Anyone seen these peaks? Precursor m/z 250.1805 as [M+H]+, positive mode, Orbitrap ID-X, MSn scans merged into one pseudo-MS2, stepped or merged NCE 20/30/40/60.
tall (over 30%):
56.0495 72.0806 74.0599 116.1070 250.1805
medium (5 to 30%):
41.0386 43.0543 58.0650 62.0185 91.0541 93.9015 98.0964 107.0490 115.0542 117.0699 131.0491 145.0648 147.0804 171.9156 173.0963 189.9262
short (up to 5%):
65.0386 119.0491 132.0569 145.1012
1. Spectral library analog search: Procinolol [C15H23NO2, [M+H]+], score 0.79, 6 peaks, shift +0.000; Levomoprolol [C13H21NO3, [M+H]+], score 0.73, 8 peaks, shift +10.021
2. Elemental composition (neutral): C15H23NO2
3. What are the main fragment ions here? 116.1070 C6H14NO+, 72.0806 C4H10N+, 56.0495 C3H6N+
4. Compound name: Alprenolol
5. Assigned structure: c1cccc(CC=C)c1OCC(O)CNC(C)C
